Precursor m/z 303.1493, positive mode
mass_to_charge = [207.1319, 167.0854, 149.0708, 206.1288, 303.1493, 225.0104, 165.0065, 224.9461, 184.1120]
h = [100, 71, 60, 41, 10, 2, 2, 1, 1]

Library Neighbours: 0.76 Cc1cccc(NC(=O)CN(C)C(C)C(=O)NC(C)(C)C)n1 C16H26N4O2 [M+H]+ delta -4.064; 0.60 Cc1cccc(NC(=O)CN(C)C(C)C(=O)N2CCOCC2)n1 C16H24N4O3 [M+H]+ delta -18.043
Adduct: [M+H-H2O]+
Candidate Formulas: C20H20N2O2 (+0.3 ppm), C13H25F4O2P (-0.8 ppm), C10H18F2N8O2 (+1.6 ppm), C15H20F4N2O (+4.4 ppm); 18 CHNOPSFCl formulas within 5 ppm
Formula: C20H20N2O2
Fragments: 167.0854 C13H11+, 149.0708 C8H9N2O+
Groups: alcohol, urea, benzene ring
Smiles: O=C(NCCC(O)c1cccc2ccccc12)Nc1ccccc1
Instrument: Orbitrap ID-X
Collision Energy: NCE 20
